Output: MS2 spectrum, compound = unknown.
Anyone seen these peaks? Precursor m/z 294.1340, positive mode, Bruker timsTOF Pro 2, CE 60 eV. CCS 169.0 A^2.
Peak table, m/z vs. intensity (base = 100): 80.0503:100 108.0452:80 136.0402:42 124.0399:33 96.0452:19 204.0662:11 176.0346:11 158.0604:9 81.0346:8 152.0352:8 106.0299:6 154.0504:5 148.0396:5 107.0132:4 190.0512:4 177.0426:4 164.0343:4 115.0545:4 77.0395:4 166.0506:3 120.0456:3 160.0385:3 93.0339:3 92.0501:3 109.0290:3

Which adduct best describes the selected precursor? [M+H]+. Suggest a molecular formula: C15H19NO5. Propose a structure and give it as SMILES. CC(C)Oc1ccc(C(=O)O)cc1NC(=O)C1CCOC1.
